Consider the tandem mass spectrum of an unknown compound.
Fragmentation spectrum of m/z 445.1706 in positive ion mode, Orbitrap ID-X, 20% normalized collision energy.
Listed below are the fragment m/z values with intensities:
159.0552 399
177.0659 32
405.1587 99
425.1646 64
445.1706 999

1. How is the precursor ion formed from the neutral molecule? [M+H]+
2. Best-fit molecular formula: C20H19F3N8O
3. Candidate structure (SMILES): FC(F)(F)c1nnc2ccc(N3CCCN(C(=O)c4nn(C)c5ccccc45)CC3)nn12
